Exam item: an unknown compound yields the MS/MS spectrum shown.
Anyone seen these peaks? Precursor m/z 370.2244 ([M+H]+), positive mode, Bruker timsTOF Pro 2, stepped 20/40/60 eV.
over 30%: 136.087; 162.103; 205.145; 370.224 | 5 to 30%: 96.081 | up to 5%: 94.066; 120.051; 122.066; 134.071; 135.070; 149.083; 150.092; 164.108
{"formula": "C20H27N5O2", "rdbe": "10", "groups": "amide, tertiary amine, benzene ring, piperidine", "smiles": "CCOc1ccccc1NC(=O)CN1CCCC(c2nncn2C2CC2)C1", "name": "2-[3-(4-cyclopropyl-4H-1,2,4-triazol-3-yl)piperidin-1-yl]-N-(2-ethoxyphenyl)acetamide"}
